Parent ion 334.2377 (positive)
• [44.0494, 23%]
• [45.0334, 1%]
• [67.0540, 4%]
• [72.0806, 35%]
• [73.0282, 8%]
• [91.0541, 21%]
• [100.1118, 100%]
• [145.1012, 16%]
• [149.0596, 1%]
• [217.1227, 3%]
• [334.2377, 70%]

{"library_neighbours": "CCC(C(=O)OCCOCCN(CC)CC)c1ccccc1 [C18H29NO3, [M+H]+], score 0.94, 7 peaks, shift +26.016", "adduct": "[M+H]+", "formula": "C20H31NO3", "class": "Benzenoids / Benzene and substituted derivatives", "smiles": "CCN(CC)CCOCCOC(=O)C1(c2ccccc2)CCCC1", "name": "carbetapentane", "instrument": "Orbitrap ID-X", "collision_energy": "merged NCE 20/45/60"}
